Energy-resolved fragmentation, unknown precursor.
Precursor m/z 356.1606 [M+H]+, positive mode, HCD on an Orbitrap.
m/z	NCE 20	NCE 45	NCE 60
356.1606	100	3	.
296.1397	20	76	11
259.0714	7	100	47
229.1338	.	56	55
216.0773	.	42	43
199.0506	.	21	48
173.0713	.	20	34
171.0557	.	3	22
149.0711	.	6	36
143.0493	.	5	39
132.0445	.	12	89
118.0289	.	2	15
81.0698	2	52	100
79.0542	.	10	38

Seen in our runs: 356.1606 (C19H22N3O4+) tops the low-energy scan, 81.0698 (C6H9+) tops the high-energy scan.
1. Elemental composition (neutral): C19H21N3O4
2. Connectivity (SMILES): COC(=O)Cc1cc(=O)n(-c2ccc(C(=O)N3C4CCC3CC4)cc2)[nH]1
